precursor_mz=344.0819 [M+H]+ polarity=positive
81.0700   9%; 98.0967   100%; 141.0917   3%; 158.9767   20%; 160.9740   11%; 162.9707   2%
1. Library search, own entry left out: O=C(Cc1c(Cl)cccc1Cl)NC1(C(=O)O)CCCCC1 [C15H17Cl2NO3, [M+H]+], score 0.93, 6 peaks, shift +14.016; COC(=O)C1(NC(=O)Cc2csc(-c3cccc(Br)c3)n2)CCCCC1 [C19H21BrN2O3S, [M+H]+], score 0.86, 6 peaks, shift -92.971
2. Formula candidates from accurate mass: C16H19Cl2NO3 (+1.2 ppm), C11H18FNO8S (+2.6 ppm), C18H9F4N3 (+4.0 ppm), C9H13ClF3N7O2 (-7.3 ppm), C12H17N5O3S2 (-7.7 ppm); 95 CHNOPSFCl formulas within 10 ppm
3. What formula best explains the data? C16H19Cl2NO3
4. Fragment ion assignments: 158.9767 C7H5Cl2+; 141.0917 C8H13O2+; 98.0967 C6H12N+; 81.0700 C6H9+
5. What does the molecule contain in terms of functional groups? ester, amide, methoxy, benzene ring, aryl chloride
6. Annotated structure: COC(=O)C1(NC(=O)Cc2ccc(Cl)c(Cl)c2)CCCCC1
7. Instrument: Bruker timsTOF Pro 2
8. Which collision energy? 40 eV
9. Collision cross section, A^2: 171.9
